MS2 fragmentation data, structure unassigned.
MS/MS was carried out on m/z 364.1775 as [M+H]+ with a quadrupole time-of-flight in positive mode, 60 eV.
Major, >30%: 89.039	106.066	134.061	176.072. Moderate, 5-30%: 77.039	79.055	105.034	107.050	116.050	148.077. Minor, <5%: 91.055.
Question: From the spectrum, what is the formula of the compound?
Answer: C20H21N5O2
Question: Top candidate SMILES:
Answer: CCc1n[nH]c(-c2ccccc2NC(=O)c2ccc(CNC(C)=O)cc2)n1
